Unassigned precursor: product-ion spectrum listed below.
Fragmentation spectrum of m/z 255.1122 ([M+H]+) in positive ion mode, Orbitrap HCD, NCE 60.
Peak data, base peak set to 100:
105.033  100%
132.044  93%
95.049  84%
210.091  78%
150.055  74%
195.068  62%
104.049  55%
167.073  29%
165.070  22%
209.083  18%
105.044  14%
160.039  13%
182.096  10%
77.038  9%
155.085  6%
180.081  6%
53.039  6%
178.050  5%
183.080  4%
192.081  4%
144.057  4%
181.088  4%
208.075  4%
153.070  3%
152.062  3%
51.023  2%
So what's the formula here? C15H14N2O2
Output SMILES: NC(=O)Cc1cccc(C(=O)c2ccccc2)c1N
Compound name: Nepafenac
